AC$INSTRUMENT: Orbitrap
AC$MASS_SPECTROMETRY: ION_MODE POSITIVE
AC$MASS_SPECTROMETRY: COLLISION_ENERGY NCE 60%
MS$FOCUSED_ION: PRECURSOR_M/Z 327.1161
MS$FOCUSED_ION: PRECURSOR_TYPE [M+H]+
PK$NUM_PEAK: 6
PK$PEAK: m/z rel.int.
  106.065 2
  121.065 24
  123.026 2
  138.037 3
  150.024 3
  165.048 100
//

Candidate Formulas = C18H18N2O2S (-0.2 ppm), C16H12F2N6 (-1.0 ppm), C16H20FO4P (+1.5 ppm), C7H18ClF3N6O3 (+2.2 ppm), C12H24Cl2N4S (-3.2 ppm); 31 CHNOPSFCl formulas within 5 ppm
Formula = C18H18N2O2S
Fragments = 165.048 C8H9N2S+, 121.065 C8H9O+
Groups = amide, methoxy, benzene ring, thiazole
Smiles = COc1ccc(CCC(=O)Nc2nc3ccc(C)cc3s2)cc1
